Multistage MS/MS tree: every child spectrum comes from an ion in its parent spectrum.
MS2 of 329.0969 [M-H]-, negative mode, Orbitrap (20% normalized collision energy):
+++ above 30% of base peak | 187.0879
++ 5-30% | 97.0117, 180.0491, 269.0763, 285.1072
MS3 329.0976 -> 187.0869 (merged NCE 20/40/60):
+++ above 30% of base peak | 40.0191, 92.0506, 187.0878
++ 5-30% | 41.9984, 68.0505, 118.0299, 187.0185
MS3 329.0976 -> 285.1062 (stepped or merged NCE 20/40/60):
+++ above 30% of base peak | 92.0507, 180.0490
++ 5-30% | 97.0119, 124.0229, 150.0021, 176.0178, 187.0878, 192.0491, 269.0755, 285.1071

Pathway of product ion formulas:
C17H17N2O3S- -(C6H6O2S)-> C11H11N2O-
C17H17N2O3S- -(CO2)-> C16H17N2OS-
1. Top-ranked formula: C17H18N2O3S
2. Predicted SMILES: c1ccccc1N1CCC(N(C)Cc2ccsc2C(=O)O)C1=O
3. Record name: 3-{[methyl(2-oxo-1-phenylpyrrolidin-3-yl)amino]methyl}thiophene-2-carboxylic acid
